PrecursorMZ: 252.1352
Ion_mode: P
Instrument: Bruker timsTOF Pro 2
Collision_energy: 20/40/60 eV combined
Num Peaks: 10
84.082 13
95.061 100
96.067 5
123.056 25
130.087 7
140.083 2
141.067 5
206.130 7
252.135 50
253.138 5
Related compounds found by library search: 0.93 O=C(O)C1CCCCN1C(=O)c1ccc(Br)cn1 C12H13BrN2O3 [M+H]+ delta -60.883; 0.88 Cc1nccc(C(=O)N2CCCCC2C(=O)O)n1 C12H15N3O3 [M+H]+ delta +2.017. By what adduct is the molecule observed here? [M+H]+. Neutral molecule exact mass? 251.1270. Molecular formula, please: C12H17N3O3. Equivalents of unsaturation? 6. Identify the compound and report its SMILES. C1(CC(NC(=O)Cc2cnn(C)c2)C(=O)O)CC1.
